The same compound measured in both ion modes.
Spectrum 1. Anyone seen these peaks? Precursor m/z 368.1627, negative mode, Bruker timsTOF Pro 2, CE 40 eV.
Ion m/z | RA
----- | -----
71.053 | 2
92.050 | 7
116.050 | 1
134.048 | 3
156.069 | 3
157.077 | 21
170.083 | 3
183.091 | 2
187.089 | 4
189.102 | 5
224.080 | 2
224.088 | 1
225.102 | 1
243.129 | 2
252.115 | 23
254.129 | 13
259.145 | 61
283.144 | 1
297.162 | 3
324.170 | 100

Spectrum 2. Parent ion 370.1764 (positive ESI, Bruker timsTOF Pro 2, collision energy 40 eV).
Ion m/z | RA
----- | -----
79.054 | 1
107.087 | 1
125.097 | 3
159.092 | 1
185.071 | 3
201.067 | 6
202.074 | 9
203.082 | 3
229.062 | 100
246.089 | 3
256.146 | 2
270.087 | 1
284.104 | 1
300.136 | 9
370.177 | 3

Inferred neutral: 369.1700 from 368.1627 as [M-H]-; 369.1691 from 370.1764 as [M+H]+
Proposed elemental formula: C20H23N3O4. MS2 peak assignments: from the [M-H]- precursor, 252.115 C15H14N3O-, 187.089 C11H11N2O-, 157.077 C10H9N2-, 92.050 C6H6N-. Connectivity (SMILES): C1CC2C(NC(=O)c3ccc(-n4ncc(C(=O)O)c4C)cc3)C(C)(C)C2O1.
